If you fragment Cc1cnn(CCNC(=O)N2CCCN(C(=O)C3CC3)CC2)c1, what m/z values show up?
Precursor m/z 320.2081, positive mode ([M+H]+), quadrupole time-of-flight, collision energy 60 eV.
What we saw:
30-100% | 83.0609 [C4H7N2+], 101.1080 [C5H13N2+], 109.0769 [C6H9N2+], 152.0824 [C7H10N3O+]
5-30% | 69.0338 [C4H5O+], 70.0291 [C3H4NO+], 82.0656 [C5H8N+], 84.0813 [C5H10N+], 99.0556 [C4H7N2O+], 113.0719 [C5H9N2O+], 127.0876 [C6H11N2O+], 170.1298 [C8H16N3O+]
